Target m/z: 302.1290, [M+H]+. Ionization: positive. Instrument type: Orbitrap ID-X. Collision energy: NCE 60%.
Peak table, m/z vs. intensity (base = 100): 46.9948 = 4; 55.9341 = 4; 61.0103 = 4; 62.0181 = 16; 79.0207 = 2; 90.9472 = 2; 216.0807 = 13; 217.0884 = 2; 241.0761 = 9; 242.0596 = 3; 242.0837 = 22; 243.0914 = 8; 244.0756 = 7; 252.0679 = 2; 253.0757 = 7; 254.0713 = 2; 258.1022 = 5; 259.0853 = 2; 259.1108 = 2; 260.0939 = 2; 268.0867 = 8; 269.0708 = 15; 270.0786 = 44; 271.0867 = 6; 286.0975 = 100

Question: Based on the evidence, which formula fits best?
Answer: C19H15N3O
Question: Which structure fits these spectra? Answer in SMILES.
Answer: COc1nc(N)c(C#N)c(-c2ccccc2)c1-c1ccccc1
